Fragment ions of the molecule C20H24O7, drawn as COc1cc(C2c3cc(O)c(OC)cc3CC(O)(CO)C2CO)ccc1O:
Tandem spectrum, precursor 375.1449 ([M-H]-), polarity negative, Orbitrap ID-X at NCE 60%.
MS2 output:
<pre>
[297.076 36] "C17H13O5-"
[257.081 56] "C15H13O4-"
[242.057 44] "C14H10O4-"
[241.050 100] "C14H9O4-"
[213.055 33] "C13H9O3-"
[189.055 45] "C11H9O3-"
[109.029 70] "C6H5O2-"
[108.021 32] "C6H4O2-"
</pre>
